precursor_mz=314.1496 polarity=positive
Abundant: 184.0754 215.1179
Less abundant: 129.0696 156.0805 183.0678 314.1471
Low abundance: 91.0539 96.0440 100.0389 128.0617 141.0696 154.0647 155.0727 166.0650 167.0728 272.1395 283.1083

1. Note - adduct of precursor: [M+H]+
2. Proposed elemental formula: C17H19N3O3
3. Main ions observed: 215.1179 C13H15N2O+; 184.0754 C12H10NO+; 183.0678 C12H9NO+; 166.0650 C12H8N+; 156.0805 C11H10N+
4. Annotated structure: CC(=O)NCC(=O)N(C)Cc1cccnc1Oc1ccccc1
5. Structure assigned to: 2-ACETAMIDO-N-METHYL-N-[(2-PHENOXYPYRIDIN-3-YL)METHYL]ACETAMIDE
6. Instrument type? Orbitrap ID-X
7. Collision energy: merged NCE 15/20/60
